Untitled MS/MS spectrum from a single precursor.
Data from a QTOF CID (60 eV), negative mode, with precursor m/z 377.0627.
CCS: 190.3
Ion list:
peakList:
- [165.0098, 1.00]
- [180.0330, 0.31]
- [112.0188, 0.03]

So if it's [M-H]-, the molecule itself is 377.0627 + 1.0073 = 378.0700 Da.
formula_candidates=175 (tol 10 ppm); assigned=C17H13ClF2N4O2; error=+1.2 ppm; rdbe=12
Fragments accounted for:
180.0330 C8H7ClN3-, loss of C9H5F2NO2
112.0188 C8H2N-, loss of C9H10ClF2N3O2
Fragment-to-structure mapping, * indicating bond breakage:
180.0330 *Nc1nc2cc(Cl)ccc2n1C
Confirmed: Cn1c(NC(=O)CNC(=O)c2ccc(F)cc2F)nc2cc(Cl)ccc21 (C17H13ClF2N4O2).
